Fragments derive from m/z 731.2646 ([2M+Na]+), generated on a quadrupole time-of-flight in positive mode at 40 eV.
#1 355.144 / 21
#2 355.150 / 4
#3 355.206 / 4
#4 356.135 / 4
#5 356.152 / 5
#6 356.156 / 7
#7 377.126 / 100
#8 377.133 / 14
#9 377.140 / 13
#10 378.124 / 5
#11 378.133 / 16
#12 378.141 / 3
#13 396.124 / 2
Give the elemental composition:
C20H19FN2O3
